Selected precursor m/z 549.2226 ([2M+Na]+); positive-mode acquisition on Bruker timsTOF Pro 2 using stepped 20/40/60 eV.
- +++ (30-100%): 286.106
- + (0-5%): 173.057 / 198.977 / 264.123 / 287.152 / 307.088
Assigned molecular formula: C14H17NO4. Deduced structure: O=C(O)C1COCCN1C(=O)CCc1ccccc1. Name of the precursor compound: 4-(3-phenylpropanoyl)morpholine-3-carboxylic acid.
